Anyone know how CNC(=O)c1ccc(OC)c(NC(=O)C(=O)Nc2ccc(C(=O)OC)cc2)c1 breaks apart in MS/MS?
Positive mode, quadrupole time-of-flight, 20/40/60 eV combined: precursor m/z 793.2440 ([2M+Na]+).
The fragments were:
strong (>30%): 408.1174 [C19H19N3NaO6+]
medium (5-30%): 354.1072
Ion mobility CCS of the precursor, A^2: 286.1
